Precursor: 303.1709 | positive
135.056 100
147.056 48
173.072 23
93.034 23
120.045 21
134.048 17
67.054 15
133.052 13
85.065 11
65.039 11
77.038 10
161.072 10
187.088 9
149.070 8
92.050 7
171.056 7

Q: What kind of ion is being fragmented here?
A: [M+H]+
Q: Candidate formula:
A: C17H22N2O3
Q: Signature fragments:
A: 77.038 = phenyl
Q: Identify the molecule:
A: N,N-bis[(oxolan-2-yl)methyl]-1,3-benzoxazol-2-amine
Q: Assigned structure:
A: c1ccc2oc(N(CC3CCCO3)CC3CCCO3)nc2c1
Q: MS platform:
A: Bruker timsTOF Pro 2
Q: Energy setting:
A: 60 eV
Q: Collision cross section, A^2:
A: 169.7
